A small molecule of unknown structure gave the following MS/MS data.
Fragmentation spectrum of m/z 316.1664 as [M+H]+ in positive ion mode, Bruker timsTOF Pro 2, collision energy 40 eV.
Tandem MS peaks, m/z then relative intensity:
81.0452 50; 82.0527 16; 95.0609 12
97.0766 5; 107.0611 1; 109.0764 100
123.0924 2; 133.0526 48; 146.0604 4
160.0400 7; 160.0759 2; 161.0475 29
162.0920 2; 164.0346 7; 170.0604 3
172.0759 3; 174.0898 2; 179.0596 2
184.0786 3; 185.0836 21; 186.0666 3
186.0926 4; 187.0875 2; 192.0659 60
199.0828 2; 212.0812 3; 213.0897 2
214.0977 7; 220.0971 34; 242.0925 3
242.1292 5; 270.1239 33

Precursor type [M+H]+; M(neutral) = 316.1664 - 1.0073 = 315.1591 Da.
We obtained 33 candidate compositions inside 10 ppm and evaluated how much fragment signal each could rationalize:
C10H21N9OS +0.5 ppm, 83%
C17H21N3O3 +2.6 ppm, 98%
C12H22ClN7O +5.4 ppm, 87%
C11H22N7O2P +5.9 ppm, 95%
C10H18FN9O2 +7.5 ppm, 98%
Fragment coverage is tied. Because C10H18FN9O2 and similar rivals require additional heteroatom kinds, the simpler C17H21N3O3 is chosen (+2.6 ppm; RDBE 9).
Given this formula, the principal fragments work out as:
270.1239 C15H16N3O2+, loss of ethanol (C2H6O)
220.0971 C12H14NO3+, loss of C5H8N2
192.0659 C10H10NO3+, loss of C7H12N2
185.0836 C12H11NO+, loss of C5H11N2O2
161.0475 C9H7NO2+, loss of C8H15N2O
133.0526 C8H7NO+, loss of C9H15N2O2
109.0764 C6H9N2+, loss of C11H13NO3
82.0527 C4H6N2+, loss of C13H16NO3
81.0452 C4H5N2+, loss of C13H17NO3
Fragment-to-structure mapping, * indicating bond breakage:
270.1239 *C(=O)c1ccc2c(c1)N(Cc1ccnn1CC)CCO2
220.0971 *CN1CCOc2ccc(C(=O)OCC)cc21
161.0475 *C(=O)c1ccc2c(c1)N(*)CCO2
133.0526 *c1ccc2c(c1)N(*)CCO2
We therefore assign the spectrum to CCOC(=O)c1ccc2c(c1)N(Cc1ccnn1CC)CCO2, a compound of formula C17H21N3O3.
